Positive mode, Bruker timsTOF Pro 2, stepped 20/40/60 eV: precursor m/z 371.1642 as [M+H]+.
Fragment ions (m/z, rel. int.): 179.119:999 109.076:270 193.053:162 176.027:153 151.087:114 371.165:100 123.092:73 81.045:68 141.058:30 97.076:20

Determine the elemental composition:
C20H23ClN4O
Resolved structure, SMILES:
CCn1cc(C2OCCCC2NCc2cc(Cl)cc3cccnc23)cn1
